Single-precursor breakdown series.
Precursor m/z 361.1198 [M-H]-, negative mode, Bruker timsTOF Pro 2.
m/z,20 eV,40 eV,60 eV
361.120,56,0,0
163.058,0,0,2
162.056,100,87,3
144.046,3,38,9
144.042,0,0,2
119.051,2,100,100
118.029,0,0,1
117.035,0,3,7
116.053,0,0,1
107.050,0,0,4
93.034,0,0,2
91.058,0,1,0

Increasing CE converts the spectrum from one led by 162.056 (C9H8NO2-) to one led by 119.051 (C8H7O-).
Annotate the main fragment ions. 162.056 C9H8NO2-, 144.046 C9H6NO-, 119.051 C8H7O-
Neutral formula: C21H18N2O4
Connectivity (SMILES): O=C(NCc1ccc(NC(=O)c2ccco2)cc1)C1Cc2ccccc2O1
Which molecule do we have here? N-{[4-(furan-2-amido)phenyl]methyl}-2,3-dihydro-1-benzofuran-2-carboxamide
